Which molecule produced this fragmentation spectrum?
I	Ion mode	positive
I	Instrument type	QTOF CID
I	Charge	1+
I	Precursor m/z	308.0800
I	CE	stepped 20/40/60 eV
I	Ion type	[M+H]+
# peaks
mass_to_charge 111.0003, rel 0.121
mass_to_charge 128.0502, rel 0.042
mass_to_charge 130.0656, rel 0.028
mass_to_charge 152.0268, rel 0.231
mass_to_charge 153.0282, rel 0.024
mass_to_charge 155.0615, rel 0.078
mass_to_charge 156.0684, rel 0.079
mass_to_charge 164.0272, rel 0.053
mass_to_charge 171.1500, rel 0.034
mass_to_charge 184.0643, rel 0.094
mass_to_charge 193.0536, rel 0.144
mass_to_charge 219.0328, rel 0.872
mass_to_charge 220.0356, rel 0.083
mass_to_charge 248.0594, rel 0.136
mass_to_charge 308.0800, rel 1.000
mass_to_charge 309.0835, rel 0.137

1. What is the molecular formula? C14H14ClN3O3
2. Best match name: methyl 2-{[1-(2-chlorophenyl)-5-methyl-1H-pyrazol-4-yl]formamido}acetate
3. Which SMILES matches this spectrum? COC(=O)CNC(=O)c1cnn(-c2ccccc2Cl)c1C
